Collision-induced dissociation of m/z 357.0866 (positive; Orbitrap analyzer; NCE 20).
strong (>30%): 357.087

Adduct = [M+H]+
Candidate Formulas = C21H12N2O4 (-1.1 ppm), C11H18F2N4O3S2 (+1.4 ppm), C21H18ClFS (-2.4 ppm); 66 CHNOPSFCl formulas within 5 ppm
Formula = C21H12N2O4
